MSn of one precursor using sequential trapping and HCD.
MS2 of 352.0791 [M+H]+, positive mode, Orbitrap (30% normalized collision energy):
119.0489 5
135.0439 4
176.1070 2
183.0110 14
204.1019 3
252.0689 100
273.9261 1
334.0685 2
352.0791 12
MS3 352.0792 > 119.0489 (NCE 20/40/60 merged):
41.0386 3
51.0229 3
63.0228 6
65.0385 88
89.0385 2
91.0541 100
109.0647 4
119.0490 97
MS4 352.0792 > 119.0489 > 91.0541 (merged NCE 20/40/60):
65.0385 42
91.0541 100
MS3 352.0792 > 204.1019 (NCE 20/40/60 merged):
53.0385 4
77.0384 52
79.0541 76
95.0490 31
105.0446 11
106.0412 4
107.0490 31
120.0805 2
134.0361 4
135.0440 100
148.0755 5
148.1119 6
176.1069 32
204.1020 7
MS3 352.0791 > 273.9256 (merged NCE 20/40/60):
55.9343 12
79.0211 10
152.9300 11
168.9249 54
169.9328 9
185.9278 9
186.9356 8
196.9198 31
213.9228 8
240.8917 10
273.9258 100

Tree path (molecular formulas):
C15H18N3O3S2+ -(C7H11N3O2S2)-> C8H7O+ -(CO)-> C7H7+
Neutral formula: C15H17N3O3S2
Any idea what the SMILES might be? c1csc(NC(=O)c2ccc(C)c(S(=O)(=O)N3CCCC3)c2)n1
